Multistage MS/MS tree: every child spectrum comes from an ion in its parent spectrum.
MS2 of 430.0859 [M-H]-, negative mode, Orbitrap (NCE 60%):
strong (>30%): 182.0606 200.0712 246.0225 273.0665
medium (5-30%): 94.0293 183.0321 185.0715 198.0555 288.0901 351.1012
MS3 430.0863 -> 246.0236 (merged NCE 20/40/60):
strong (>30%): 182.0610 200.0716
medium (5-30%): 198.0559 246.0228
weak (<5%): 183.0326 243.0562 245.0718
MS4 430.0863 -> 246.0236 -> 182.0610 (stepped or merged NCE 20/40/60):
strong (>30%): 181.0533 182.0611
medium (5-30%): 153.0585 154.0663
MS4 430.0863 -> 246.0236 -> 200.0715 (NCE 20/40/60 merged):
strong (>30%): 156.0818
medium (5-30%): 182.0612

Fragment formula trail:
C23H16N3O4S- -(C11H8N2O)-> C12H8NO3S- -(O2S)-> C12H8NO-
Molecular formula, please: C23H17N3O4S. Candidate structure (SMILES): CN1C(=O)c2cccc3c(S(=O)(=O)Nc4ccc(Oc5ccncc5)cc4)ccc1c23.
